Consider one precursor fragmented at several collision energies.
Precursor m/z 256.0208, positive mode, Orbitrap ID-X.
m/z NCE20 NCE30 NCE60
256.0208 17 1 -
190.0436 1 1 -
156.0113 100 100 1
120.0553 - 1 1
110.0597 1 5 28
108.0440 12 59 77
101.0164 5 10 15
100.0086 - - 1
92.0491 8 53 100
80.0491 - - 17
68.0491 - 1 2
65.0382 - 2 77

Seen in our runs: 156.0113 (C6H6NO2S+) tops the low-energy scan, 92.0491 (C6H6N+) tops the high-energy scan.
1. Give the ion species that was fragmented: [M+H]+
2. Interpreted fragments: 156.0113 C6H6NO2S+, 101.0164 C3H5N2S+, 92.0491 C6H6N+
3. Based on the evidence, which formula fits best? C9H9N3O2S2
4. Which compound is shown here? sulfathiazole
5. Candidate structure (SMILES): Nc1ccc(S(=O)(=O)Nc2nccs2)cc1
